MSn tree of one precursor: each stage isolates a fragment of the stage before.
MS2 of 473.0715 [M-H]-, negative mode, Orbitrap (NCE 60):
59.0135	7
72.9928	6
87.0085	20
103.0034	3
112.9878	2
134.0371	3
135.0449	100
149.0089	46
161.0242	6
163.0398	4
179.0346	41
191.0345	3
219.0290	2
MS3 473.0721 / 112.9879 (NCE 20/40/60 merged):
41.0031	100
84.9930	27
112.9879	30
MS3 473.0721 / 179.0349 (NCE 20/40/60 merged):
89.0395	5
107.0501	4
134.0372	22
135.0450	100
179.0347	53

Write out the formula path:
C22H17O12-, minus C18H16O8 gives C4HO4-
C22H17O12-, minus C13H10O8 gives C9H7O4-
- Identify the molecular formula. C22H18O12
- Origin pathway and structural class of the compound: Shikimates and Phenylpropanoids > Phenylpropanoids (C6-C3)
- SMILES: O=C(C=Cc1ccc(O)c(O)c1)OC(C(=O)O)C(OC(=O)C=Cc1ccc(O)c(O)c1)C(=O)O
- What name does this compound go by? Chicoric acid
